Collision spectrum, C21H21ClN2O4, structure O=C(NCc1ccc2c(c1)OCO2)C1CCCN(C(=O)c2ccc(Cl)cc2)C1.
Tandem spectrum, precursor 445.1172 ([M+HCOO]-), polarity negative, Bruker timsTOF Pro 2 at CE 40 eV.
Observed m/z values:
> 30 %: 222.069 [C12H13ClNO-],232.098 [C13H14NO3-],399.112 [C21H20ClN2O4-]. 5–30 %: 154.007 [C7H5ClNO-],180.021 [C9H7ClNO-],400.110. ≤ 5 %: 111.000 [C6H4Cl-],111.003,154.003,400.120 [C21H21ClN2O4-].
CCS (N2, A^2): 202.6
